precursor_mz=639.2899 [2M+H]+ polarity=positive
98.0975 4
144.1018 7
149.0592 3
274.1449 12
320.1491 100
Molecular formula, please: C17H21NO5. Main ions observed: 320.1491 C17H22NO5+, 274.1449 C16H20NO3+, 144.1018 C7H14NO2+, 98.0975 C6H12N+. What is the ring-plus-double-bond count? 8. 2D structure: CC1(C(=O)O)CCCN(C(=O)Cc2ccc3c(c2)OCCO3)C1. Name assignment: 1-[2-(2,3-dihydro-1,4-benzodioxin-6-yl)acetyl]-3-methylpiperidine-3-carboxylic acid. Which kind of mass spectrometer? Bruker timsTOF Pro 2. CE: 20/40/60 eV combined. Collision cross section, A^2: 244.2.
